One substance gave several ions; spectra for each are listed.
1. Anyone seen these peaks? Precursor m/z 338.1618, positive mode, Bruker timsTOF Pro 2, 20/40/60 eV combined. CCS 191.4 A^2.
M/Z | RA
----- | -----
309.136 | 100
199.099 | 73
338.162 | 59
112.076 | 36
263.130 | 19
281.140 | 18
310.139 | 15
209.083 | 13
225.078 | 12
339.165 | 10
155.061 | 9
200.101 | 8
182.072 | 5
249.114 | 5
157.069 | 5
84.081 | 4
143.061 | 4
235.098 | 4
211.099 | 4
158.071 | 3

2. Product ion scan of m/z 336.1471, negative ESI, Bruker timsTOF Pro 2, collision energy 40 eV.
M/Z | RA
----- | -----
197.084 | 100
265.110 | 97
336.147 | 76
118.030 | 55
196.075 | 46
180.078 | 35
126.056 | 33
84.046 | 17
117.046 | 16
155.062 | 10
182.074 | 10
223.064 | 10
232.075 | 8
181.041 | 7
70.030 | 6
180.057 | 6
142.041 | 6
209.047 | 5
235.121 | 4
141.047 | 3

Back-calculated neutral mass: 337.1545 from 338.1618 as [M+H]+; 337.1544 from 336.1471 as [M-H]-.
- Which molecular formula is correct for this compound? C18H19N5O2
- Main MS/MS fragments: from the [M-H]- precursor, 265.110 C15H13N4O-, 197.084 C11H9N4-, 155.062 C10H7N2-, 126.056 C6H8NO2-, 84.046 C4H6NO-
- Report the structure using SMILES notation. Cc1cc(NC(=O)C2(C)CCC(=O)NC2)nn1-c1cccc(C#N)c1
